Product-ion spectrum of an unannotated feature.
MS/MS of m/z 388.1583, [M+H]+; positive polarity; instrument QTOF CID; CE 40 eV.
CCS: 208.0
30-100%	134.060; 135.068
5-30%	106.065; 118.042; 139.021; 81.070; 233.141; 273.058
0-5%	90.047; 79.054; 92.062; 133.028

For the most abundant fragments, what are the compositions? 139.021 C7H7OS+, 135.068 C8H9NO+, 134.060 C8H8NO+, 118.042 C8H6O+, 106.065 C7H8N+
Give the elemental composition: C21H25NO4S
Please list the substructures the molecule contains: amide, alcohol, benzene ring
Elucidated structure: Cc1ccc(S(=O)(=O)Cc2ccc(C(=O)NC3CCC(O)CC3)cc2)cc1
Identify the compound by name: N-(4-hydroxycyclohexyl)-4-[(4-methylbenzenesulfonyl)methyl]benzamide
